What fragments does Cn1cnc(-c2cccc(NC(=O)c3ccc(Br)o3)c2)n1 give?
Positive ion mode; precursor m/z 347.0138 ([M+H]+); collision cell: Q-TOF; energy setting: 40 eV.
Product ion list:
| Ion m/z | Height | assignment |
| :--- | :--- | :--- |
| 95.013 | 8 | C5H3O2+ |
| 158.072 | 22 | C9H8N3+ |
| 172.924 | 100 | C5H2BrO2+ |
| 173.083 | 24 | C9H9N4+ |
| 201.077 | 9 | C10H9N4O+ |
| 211.098 | 11 | C12H11N4+ |
| 239.093 | 8 | C13H11N4O+ |
| 347.015 | 12 | C14H12BrN4O2+ |
